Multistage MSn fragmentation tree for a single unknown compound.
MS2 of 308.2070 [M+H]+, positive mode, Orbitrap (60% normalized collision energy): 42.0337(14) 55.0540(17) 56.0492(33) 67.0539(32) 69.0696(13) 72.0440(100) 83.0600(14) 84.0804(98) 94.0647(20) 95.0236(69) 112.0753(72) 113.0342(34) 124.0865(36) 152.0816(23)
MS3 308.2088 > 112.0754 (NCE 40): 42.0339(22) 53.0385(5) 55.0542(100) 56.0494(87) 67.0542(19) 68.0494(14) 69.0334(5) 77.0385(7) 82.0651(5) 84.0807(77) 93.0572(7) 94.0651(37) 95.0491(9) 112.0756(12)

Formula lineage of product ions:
C15H26N5O2+ -(C9H16N4O)-> C6H10NO+
Based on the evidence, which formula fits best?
C15H25N5O2
Best-matching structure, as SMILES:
C(=O)(Nc1cn(C)nc1CC)C1CCN(C(=O)N(C)C)CC1
